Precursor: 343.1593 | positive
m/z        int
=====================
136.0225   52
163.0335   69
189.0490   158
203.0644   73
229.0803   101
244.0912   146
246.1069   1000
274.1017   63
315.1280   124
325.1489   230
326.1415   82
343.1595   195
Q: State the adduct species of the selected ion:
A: [M+H]+
Q: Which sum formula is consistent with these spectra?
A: C18H22N4OS
Q: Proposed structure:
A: N1(C(=O)C2(N)CCC2)CCC(c2nc(-c3ccncc3)cs2)CC1
Q: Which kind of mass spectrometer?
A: Bruker timsTOF Pro 2
Q: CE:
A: stepped 20/40/60 eV
Q: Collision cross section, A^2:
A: 189.4
